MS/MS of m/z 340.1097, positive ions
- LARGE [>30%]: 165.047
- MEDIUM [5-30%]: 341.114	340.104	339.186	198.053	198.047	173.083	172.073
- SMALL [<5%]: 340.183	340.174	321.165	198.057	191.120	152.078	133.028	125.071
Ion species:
[M+Na]+
Which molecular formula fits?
C16H19N3O2S
Formula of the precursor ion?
C16H19N3NaO2S+
Identify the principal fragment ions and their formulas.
198.053 C10H9NNaO2+, 172.073 C9H11NNaO+, 165.047 C6H10N2NaS+
Which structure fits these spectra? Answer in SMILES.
CCCc1csc(NC(=O)NC2c3ccccc3CC2O)n1
Which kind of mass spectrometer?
Bruker timsTOF Pro 2
Which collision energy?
20 eV
Collision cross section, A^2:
183.2
